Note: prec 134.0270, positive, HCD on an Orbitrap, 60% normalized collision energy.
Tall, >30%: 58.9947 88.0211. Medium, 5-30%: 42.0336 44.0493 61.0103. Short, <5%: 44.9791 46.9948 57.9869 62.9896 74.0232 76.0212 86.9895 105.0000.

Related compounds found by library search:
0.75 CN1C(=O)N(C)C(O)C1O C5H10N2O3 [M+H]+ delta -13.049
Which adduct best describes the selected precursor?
[M+H]+
Which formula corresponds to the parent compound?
C4H7NO2S
Composition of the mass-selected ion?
C4H8NO2S+
Characteristic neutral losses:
CH2O2 (formic acid (or H2O + CO)) to 88.0211; C2H5NO2 (glycine) to 58.9947
In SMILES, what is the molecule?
O=C(O)C1CSCN1
Name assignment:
Timonacic
